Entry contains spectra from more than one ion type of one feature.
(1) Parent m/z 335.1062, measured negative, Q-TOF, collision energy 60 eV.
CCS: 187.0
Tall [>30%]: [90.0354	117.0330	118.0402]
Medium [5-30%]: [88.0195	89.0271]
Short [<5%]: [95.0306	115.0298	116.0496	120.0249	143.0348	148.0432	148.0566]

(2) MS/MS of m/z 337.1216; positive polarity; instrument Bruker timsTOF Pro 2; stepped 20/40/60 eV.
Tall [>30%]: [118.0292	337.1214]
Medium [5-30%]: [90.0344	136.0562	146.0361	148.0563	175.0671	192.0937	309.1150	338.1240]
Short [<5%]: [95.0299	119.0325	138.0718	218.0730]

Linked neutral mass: 336.1135 from 335.1062 as [M-H]-; 336.1143 from 337.1216 as [M+H]+
1. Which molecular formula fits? C17H13FN6O
2. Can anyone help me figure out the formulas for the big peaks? from the [M+H]+ precursor, 218.0730 C11H9FN3O+; 192.0937 C10H11FN3+; 175.0671 C10H8FN2+; 146.0361 C7H4N3O+; 95.0299 C6H4F+
3. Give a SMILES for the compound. Cc1c(NC(=O)c2ccc3[nH]nnc3c2)cnn1-c1ccccc1F
